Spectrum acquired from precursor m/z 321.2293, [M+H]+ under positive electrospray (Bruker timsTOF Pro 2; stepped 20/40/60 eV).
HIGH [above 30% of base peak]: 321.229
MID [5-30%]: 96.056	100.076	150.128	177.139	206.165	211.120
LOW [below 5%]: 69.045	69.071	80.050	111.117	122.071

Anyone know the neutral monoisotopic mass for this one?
320.2212
Which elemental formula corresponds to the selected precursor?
C17H29N4O2+
What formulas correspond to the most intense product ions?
206.165 C12H20N3+, 177.139 C11H17N2+, 96.056 C4H6N3+
Name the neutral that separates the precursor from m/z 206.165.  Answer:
C5H9NO2
Can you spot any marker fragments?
100.076 = methylene-morpholinium
What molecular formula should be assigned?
C17H28N4O2
What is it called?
2-{4-[(2,3-dimethylcyclohexyl)amino]-1H-pyrazol-1-yl}-1-(morpholin-4-yl)ethan-1-one
Report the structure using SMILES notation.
CC1CCCC(Nc2cnn(CC(=O)N3CCOCC3)c2)C1C
